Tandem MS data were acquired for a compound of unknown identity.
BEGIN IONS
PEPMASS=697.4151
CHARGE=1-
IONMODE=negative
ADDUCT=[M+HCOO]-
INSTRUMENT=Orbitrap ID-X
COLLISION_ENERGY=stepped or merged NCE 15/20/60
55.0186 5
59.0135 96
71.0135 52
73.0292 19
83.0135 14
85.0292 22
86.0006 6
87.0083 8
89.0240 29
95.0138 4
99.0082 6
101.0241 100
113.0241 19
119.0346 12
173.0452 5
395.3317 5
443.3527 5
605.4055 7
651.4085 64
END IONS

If [M+HCOO]- is correct, the neutral compound is 697.4151 - 44.9982 = 652.4169 Da.
Considering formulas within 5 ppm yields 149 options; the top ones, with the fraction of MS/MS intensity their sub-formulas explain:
C33H60N6O3S2 +0.1 ppm, 100%
C33H52N10O4 -0.6 ppm, 100%
C34H59F3O8 +1.1 ppm, 100%
C36H60O10 -2.7 ppm, 100%
Parsimony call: C36H60O10 (-2.7 ppm, RDBE 7) beats C33H52N10O4, which covers the fragments equally but needs more heteroatom kinds.
Product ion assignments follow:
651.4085 C36H59O10-, loss of formic acid from the adduct (CH2O2)
113.0241 C5H5O3-, loss of C32H56O9; hexuronic-acid or hexose ring fragment
101.0241 C4H5O3-, loss of C33H56O9
89.0240 C3H5O3-, loss of C34H56O9
85.0292 C4H5O2-, loss of C33H56O10
83.0135 C4H3O2-, loss of C33H58O10
73.0292 C3H5O2-, loss of C34H56O10
71.0135 C3H3O2-, loss of C34H58O10
59.0135 C2H3O2-, loss of C35H58O10; acetate or sugar cross-ring ion
Fragments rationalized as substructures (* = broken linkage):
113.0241 *CC(*)C(C)(O)C(=O)O
101.0241 *C(*)C(C)(O)C(=O)O
89.0240 *C(C)(O)C(=O)O
NP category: Terpenoids / Triterpenoids
What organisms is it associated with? Aspergillus fumigatus
Compound: Fumihopaside A. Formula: C36H60O10. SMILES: CC(O)(C(=O)O)C1CCC2(C)C1CCC1(C)C2CCC2C3(C)CCC(O)C(C)(COC4OC(CO)C(O)C(O)C4O)C3CCC21C.
